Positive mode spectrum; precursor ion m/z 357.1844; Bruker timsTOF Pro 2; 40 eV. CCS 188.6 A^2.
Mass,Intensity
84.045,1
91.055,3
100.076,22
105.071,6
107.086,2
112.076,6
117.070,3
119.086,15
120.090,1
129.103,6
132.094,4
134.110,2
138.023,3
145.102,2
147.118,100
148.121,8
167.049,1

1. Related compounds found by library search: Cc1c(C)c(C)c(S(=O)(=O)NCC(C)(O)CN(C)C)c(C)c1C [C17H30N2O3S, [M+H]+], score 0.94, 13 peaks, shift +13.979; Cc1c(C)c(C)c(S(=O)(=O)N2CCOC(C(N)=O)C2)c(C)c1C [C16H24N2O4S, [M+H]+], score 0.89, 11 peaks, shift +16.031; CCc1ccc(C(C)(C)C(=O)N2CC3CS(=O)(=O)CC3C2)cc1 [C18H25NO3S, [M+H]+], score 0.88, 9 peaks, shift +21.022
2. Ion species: [M+H]+
3. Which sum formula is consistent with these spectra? C17H28N2O4S
4. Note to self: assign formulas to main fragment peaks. 147.118 C11H15+, 132.094 C10H12+, 129.103 C6H13N2O+, 112.076 C6H10NO+, 100.076 C5H10NO+
5. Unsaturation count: 5
6. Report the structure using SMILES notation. Cc1c(C)c(C)c(S(=O)(=O)NCCC(=O)NCCCO)c(C)c1C
